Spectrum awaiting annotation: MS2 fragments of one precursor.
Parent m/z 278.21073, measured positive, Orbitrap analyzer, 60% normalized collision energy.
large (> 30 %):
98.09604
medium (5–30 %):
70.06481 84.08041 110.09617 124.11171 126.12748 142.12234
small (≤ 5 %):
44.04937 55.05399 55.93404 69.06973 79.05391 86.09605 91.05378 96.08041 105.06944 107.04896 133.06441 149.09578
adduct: [M+H]+
formula: C17H27NO2
smiles: CCCc1ccc(OCC(O)CN2CCCCC2)cc1
